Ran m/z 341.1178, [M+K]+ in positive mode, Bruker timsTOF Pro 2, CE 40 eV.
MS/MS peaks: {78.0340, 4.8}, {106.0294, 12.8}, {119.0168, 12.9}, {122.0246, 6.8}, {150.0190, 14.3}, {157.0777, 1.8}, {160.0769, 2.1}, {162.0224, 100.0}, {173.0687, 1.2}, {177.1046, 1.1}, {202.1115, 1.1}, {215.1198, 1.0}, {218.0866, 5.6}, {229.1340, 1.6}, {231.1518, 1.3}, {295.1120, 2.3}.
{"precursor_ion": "C16H19FKN4O+", "fragments": "162.0224 C8H3FN2O+, 150.0190 C5H7KN2O+, 122.0246 C4H7KN2+, 119.0168 C7H2FN+, 78.0340 C5H4N+", "formula": "C16H19FN4O", "smiles": "Cc1c(NC2CCCN(c3ccccc3F)C2=O)cnn1C"}
